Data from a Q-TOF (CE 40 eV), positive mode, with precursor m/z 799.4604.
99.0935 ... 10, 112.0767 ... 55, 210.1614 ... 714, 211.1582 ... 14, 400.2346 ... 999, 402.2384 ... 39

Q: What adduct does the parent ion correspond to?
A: [2M+H]+
Q: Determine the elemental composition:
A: C21H29N5O3
Q: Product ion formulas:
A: 400.2346 C21H30N5O3+; 210.1614 C11H20N3O+; 112.0767 C6H10NO+
Q: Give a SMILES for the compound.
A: c1(C)ccc(-c2noc(CN3CCN(C(=O)N4CCCCC4)CC3)n2)cc1OC
Q: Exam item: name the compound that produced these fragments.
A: 1-{[3-(3-methoxy-4-methylphenyl)-1,2,4-oxadiazol-5-yl]methyl}-4-(piperidine-1-carbonyl)piperazine
